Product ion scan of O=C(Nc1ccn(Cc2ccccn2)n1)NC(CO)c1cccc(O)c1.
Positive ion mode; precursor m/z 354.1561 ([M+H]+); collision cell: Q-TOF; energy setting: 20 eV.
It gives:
137.060, 71
175.098, 106
201.078, 290
218.105, 999
354.156, 257
